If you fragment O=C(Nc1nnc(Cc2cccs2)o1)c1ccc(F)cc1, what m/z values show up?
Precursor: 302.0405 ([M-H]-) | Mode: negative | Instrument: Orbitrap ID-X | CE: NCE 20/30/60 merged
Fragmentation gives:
- tall: 163.030, 302.040
- medium: 178.041, 41.998
- short: 165.012, 120.025
